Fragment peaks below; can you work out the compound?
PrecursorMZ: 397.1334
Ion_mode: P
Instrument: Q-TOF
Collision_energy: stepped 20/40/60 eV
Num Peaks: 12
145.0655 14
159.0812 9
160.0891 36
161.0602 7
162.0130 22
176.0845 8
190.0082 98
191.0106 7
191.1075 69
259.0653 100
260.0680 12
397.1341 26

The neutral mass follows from [M+H]+ as 397.1334 - 1.0073 = 396.1261 Da.
The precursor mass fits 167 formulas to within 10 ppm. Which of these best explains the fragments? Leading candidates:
C15H23F2N2O6P -0.1 ppm, 100%
C20H20N4O3S +1.3 ppm, 100%
C17H21FN4O4S -1.6 ppm, 100%
C12H16N10O6 +1.8 ppm, 100%
C15H15F3N8O2 -2.2 ppm, 100%
Fragment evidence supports C20H20N4O3S and C12H16N10O6 equally; accepted formula C20H20N4O3S at +1.3 ppm with RDBE 13.
Interpretation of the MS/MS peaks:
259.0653 C12H11N4OS+, loss of C8H10O2
191.1075 C12H15O2+, loss of C8H6N4OS
190.0082 C8H4N3OS+, loss of C12H17NO2
162.0130 C7H4N3S+, loss of C13H17NO3
161.0602 C10H9O2+, loss of C10H12N4OS
159.0812 C11H11O+, loss of C9H10N4O2S
145.0655 C10H9O+, loss of C10H12N4O2S
Cleaved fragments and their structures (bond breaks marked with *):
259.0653 *C1CCCN1C(=O)c1csc(-c2ncccn2)n1
191.1075 *CCCC(*)c1ccc(OC)c(OC)c1
190.0082 *C(=O)c1csc(-c2ncccn2)n1
162.0130 *c1csc(-c2ncccn2)n1
Confirmed: COc1ccc(C2CCCN2C(=O)c2csc(-c3ncccn3)n2)cc1OC (C20H20N4O3S).
